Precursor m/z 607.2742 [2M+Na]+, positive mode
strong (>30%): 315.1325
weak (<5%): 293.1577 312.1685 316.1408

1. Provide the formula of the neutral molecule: C15H20N2O4
2. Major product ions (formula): 315.1325 C15H20N2NaO4+
3. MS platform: Bruker timsTOF Pro 2
4. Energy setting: 20 eV
5. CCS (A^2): 234.8
